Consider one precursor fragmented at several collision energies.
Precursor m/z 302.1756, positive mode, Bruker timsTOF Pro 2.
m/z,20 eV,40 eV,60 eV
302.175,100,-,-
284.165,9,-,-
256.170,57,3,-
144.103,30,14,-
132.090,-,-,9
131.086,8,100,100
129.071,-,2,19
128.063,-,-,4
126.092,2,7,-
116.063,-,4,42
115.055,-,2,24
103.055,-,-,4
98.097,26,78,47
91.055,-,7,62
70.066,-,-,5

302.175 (C18H24NO3+) dominates at low energy and 131.086 (C10H11+) at high energy.
{"adduct": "[M+H]+", "formula": "C18H23NO3", "smiles": "CC1(C(=O)O)CCCN(C(=O)Cc2ccc3c(c2)CCC3)C1"}
